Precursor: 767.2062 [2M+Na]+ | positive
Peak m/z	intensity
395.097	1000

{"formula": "C20H15F3N2O2", "instrument": "Bruker timsTOF Pro 2", "collision_energy": "20 eV", "ccs": "280.8"}
